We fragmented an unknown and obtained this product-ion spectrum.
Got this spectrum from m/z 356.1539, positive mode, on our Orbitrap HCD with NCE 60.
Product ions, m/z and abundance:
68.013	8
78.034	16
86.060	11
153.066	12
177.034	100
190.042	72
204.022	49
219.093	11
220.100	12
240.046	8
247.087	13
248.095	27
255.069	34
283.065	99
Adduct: [M+H]+
Neutral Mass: 355.1451
Precursor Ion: C20H23ClN3O+
Fragments: 283.065 C16H12ClN2O+, 255.069 C15H12ClN2+, 247.087 C16H11N2O+, 220.100 C15H12N2+, 78.034 C5H4N+
Formula: C20H22ClN3O
Rdbe: 11
Groups: phenol; secondary amine; aniline nitrogen; benzene ring; pyridine; aryl chloride
Smiles: CC(C)(C)NCc1ccc(Nc2ccnc3cc(Cl)ccc23)cc1O
Name: N-tert-butyl isoquine
